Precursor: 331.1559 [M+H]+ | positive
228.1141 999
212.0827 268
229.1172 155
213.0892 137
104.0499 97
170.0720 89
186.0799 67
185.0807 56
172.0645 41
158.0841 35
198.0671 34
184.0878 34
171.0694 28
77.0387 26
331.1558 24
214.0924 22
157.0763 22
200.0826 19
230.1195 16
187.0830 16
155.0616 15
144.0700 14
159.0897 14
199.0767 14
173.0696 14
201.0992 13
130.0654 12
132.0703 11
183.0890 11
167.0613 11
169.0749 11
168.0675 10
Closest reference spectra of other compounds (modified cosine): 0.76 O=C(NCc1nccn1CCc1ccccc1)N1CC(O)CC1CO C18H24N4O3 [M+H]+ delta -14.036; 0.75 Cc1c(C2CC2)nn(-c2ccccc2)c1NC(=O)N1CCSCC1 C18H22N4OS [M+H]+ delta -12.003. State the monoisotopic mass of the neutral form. 330.1481. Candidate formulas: C9H23FN6O4S (+0.2 ppm), C20H18N4O (+1.7 ppm), C20H26S2 (+3.1 ppm), C13H27FO6S (-7.9 ppm); 50 CHNOPSFCl formulas within 10 ppm. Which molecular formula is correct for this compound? C20H18N4O. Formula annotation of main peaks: 228.1141 C13H14N3O+, 213.0892 C12H11N3O+, 212.0827 C12H10N3O+, 198.0671 C11H8N3O+, 184.0878 C11H10N3+, 170.0720 C10H8N3+, 158.0841 C10H10N2+, 104.0499 C7H6N+. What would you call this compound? 1-methyl-4-(2-phenylpyrimidine-5-carbonyl)-1,2,3,4-tetrahydroquinoxaline. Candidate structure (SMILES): CN1CCN(C(=O)c2cnc(-c3ccccc3)nc2)c2ccccc21. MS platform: Bruker timsTOF Pro 2. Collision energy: 20/40/60 eV combined. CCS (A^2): 181.2.
